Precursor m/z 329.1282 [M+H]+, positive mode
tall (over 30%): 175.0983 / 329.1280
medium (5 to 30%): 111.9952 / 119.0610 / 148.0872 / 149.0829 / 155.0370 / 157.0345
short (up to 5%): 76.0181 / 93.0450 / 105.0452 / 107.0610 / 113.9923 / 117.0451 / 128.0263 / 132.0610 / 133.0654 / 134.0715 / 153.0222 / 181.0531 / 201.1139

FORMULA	C16H17ClN6
FRAGMENTS	175.0983 C9H11N4+; 155.0370 C7H8ClN2+; 149.0829 C7H9N4+; 148.0872 C8H10N3+; 111.9952 C5H3ClN+
SMILES	Cc1nnc(N2CCN(c3ccc(Cl)cn3)CC2)c(C#N)c1C
INSTRUMENT	Bruker timsTOF Pro 2
COLLISION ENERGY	stepped 20/40/60 eV
CCS	175.4
